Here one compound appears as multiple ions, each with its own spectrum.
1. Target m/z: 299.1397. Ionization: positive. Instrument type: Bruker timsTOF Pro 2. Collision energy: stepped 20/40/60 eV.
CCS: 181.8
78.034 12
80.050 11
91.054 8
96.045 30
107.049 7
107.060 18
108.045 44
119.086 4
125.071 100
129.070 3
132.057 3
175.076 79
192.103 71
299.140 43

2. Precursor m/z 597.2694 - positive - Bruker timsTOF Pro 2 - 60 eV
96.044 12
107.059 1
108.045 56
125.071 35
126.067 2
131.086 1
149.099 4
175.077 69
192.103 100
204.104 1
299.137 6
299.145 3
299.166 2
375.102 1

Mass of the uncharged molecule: 298.1324 from 299.1397 as [M+H]+, 298.1311 from 597.2694 as [2M+H]+.
{"formula": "C17H18N2O3", "fragments": "from the [2M+H]+ precursor, 192.103 C11H14NO2+; 175.077 C11H11O2+; 125.071 C6H9N2O+; 108.045 C6H6NO+; 96.044 C5H6NO+", "smiles": "C(NC(=O)c1ccc2c(c1O)CCCC2)c1ccc(O)nc1"}
